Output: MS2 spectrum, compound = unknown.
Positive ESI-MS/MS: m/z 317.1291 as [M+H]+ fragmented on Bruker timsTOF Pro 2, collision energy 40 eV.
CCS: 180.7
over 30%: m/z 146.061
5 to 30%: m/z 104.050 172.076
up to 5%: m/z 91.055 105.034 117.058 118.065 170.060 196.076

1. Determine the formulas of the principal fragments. 172.076 C11H10NO+; 146.061 C9H8NO+
2. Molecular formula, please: C20H16N2O2
3. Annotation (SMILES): Cc1oc(-c2ccccc2)nc1COc1ccc2ncccc2c1
4. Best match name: 6-[(5-methyl-2-phenyl-1,3-oxazol-4-yl)methoxy]quinoline
